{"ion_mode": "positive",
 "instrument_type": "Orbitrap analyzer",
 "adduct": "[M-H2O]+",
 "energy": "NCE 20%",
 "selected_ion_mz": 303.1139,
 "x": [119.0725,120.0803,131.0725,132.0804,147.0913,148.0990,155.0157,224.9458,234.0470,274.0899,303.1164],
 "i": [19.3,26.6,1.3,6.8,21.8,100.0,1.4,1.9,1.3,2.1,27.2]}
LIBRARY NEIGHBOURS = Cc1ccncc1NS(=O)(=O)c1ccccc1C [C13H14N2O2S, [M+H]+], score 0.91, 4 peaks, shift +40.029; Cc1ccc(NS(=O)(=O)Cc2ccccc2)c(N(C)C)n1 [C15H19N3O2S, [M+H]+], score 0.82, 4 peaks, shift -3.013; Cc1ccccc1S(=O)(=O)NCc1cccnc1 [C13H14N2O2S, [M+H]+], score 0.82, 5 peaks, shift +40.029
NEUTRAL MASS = 321.1259
CANDIDATE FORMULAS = C11H17F2N5O4 (+0.5 ppm), C8H22Cl2FN7O (+1.0 ppm), C13H23NO6S (+1.3 ppm), C16H20ClN3O2 (+1.9 ppm), C14H19N5O2S (-2.9 ppm); 24 CHNOPSFCl formulas within 5 ppm
FORMULA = C14H19N5O2S
